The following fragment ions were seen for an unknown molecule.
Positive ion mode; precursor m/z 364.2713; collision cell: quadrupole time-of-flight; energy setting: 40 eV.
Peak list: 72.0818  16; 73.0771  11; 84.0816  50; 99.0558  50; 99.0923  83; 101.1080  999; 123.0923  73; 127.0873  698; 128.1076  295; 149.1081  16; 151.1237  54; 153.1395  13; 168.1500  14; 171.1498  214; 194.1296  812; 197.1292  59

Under [M+H]+, neutral M equals 364.2713 - 1.0073 = 363.2640 Da.
Accurate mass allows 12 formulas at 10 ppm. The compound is C19H33N5O2 (+1.6 ppm, 6 rings plus double bonds).
Annotated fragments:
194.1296 C10H16N3O+, loss of C9H18N2O
171.1498 C9H19N2O+, loss of C10H15N3O
128.1076 C7H14NO+, loss of C12H20N4O
127.0873 C6H11N2O+, loss of C13H23N3O
123.0923 C7H11N2+, loss of C12H23N3O2
101.1080 C5H13N2+, loss of C14H21N3O2
99.0923 C5H11N2+, loss of C14H23N3O2
Pieces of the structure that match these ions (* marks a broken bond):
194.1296 *C(=O)NCCCc1c(C)nn(C)c1C
171.1498 *N1CCCN(C(=O)C(C)C)CC1
123.0923 *Cc1c(C)nn(C)c1C
101.1080 *N1CCCN(*)CC1
Candidate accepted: Cc1nn(C)c(C)c1CCCNC(=O)N1CCCN(C(=O)C(C)C)CC1, C19H33N5O2.
